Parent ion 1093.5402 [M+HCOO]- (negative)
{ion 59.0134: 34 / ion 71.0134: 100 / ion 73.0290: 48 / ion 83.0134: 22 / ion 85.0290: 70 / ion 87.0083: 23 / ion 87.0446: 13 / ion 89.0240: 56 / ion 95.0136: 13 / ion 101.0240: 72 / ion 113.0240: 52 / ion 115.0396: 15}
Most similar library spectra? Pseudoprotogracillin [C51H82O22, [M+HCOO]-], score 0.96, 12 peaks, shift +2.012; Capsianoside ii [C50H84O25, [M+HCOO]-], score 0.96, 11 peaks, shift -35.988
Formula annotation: C51H84O22
Best-matching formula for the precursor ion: C52H85O24-
Assign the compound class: Steroidal glycosides
Biosynthetic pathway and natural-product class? Terpenoids > Steroids > Furostane steroids
Structural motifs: alcohol; glycoside; steroid-type tetracycle
Assigned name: Protodioscin
Annotated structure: C1(CO)OC(OCC(C)CCC2(O)OC3CC4C5CC=C6CC(OC7OC(CO)C(OC8OC(C)C(O)C(O)C8O)C(O)C7OC7OC(C)C(O)C(O)C7O)CCC6(C)C5CCC4(C)C3C2C)C(O)C(O)C1O
Reported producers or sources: Tribulus terrestris, Trigonella foenum-graecum and others
MS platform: Orbitrap ID-X
Which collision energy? NCE 60
